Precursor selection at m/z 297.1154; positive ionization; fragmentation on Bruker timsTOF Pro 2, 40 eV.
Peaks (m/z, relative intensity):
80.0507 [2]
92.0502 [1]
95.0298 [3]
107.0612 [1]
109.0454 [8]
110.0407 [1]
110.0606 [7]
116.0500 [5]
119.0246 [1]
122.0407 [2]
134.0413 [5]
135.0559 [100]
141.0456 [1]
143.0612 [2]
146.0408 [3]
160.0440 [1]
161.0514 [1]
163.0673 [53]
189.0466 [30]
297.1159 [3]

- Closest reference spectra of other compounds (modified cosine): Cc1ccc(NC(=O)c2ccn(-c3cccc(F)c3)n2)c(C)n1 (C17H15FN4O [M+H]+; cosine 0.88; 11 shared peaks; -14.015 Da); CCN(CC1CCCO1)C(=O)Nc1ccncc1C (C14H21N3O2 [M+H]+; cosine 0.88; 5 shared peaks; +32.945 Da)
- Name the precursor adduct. [M+H]+
- Chemical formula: C16H13FN4O
- Structure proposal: Cc1cncc(NC(=O)c2ccn(-c3ccc(F)cc3)n2)c1
- Name: 1-(4-fluorophenyl)-N-(5-methylpyridin-3-yl)-1H-pyrazole-3-carboxamide
